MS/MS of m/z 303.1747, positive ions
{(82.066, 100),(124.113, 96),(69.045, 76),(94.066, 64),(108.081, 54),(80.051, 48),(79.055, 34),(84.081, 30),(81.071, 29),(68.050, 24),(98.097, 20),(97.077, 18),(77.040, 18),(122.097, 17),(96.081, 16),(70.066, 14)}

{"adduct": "[M+H]+", "formula": "C14H26N2O3S", "fragments": "124.113 C8H14N+, 108.081 C7H10N+, 94.066 C6H8N+, 84.081 C5H10N+, 82.066 C5H8N+, 81.071 C6H9+, 80.051 C5H6N+, 79.055 C6H7+", "smiles": "C1CC(CS(=O)(=O)NC2CN(C3CC3)CC2C)CCO1", "instrument": "Bruker timsTOF Pro 2", "collision_energy": "60 eV", "ccs": "174.1"}
